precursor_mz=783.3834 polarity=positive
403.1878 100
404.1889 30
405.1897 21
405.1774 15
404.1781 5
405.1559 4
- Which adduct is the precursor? [2M+Na]+
- Provide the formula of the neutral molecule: C19H29ClN4O2
- What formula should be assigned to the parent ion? C38H58Cl2N8NaO4+
- MS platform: Bruker timsTOF Pro 2
- Collision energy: 20 eV
- Collision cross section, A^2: 270.0
